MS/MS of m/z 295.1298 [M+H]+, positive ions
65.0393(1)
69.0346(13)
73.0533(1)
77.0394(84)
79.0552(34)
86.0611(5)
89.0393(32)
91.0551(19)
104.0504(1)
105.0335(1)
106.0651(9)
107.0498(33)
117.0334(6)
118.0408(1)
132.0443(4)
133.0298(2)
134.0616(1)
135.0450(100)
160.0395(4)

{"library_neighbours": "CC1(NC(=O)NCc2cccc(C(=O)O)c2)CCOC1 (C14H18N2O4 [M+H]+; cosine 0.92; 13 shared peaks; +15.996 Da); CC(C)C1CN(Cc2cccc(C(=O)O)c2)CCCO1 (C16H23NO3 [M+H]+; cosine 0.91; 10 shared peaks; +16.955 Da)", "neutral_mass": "294.1216", "formula": "C14H18N2O5", "diagnostic_ions": "91.0551 = benzyl/tropylium; 77.0394 = phenyl", "smiles": "COC1COCC1NC(=O)NCc1cccc(C(=O)O)c1", "name": "rac-3-[({[(3R,4S)-4-methoxyoxolan-3-yl]carbamoyl}amino)methyl]benzoic acid", "instrument": "Bruker timsTOF Pro 2", "collision_energy": "60 eV", "ccs": "164.7"}
